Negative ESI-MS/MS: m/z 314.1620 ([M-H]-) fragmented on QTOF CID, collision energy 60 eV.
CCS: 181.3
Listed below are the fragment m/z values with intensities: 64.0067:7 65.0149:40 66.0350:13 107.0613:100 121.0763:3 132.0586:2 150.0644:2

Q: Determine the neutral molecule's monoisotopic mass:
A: 315.1695
Q: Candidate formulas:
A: C16H21N5O2 (-0.8 ppm), C8H23ClFN9O (-1.7 ppm), C15H25NO6 (+3.5 ppm), C10H23F2N5O4 (-8.0 ppm); 22 CHNOPSFCl formulas within 10 ppm
Q: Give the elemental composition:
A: C16H21N5O2
Q: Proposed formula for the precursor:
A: C16H20N5O2-
Q: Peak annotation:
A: 107.0613 C6H7N2-, 66.0350 C4H4N-, 65.0149 C3HN2-
Q: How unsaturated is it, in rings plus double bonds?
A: 9
Q: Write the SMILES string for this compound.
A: Cn1nccc1C1OCCC1CNC(=O)c1cc(C2CC2)[nH]n1
